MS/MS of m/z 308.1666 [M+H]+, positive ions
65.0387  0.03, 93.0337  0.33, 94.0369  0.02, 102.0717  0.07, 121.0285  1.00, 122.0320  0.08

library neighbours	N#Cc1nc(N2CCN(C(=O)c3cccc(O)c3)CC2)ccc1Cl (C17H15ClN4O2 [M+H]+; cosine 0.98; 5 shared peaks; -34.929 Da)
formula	C17H22FNO3
groups	amide; alcohol; benzene ring; pyrrolidine; prenyl
smiles	CC(C)=CCOc1cccc(C(=O)N2CC(F)CC2CO)c1
name	[(2S,4S)-4-fluoro-1-{3-[(3-methylbut-2-en-1-yl)oxy]benzoyl}pyrrolidin-2-yl]methanol
instrument	Bruker timsTOF Pro 2
collision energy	40 eV
ccs	178.1
